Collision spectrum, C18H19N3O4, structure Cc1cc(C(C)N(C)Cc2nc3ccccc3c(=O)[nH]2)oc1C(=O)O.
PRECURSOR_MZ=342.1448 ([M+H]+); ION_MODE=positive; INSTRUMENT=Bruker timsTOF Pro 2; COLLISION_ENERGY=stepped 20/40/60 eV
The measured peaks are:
big peaks (over 30%)	153.055	190.098
mid-size peaks (5 to 30%)	147.056	107.050	77.039	79.055
small peaks (up to 5%)	109.065	125.060
